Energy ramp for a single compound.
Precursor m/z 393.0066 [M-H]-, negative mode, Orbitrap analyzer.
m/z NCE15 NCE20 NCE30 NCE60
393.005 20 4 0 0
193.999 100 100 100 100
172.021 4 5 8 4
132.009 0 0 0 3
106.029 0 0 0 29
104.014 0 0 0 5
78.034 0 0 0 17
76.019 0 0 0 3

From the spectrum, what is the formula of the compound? C15H8ClF5N2O3. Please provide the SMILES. O=C(Nc1ccc2c(c1)OC(F)(F)O2)Nc1ccc(Cl)c(C(F)(F)F)c1.
